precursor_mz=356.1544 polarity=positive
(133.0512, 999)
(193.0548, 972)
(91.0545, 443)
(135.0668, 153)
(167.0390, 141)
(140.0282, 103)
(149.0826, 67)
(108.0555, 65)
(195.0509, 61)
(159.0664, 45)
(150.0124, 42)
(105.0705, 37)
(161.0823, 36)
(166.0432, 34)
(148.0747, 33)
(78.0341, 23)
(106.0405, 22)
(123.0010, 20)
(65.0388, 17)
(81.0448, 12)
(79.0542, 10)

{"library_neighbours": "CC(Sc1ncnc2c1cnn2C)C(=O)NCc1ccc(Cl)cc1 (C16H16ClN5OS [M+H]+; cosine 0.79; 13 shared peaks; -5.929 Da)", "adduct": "[M+H]+", "formula": "C18H21N5OS", "smiles": "CCN(Cc1ccccc1)C(=O)C(C)Sc1ncnc2c1cnn2C", "instrument": "Bruker timsTOF Pro 2", "collision_energy": "60 eV", "ccs": "184.2"}
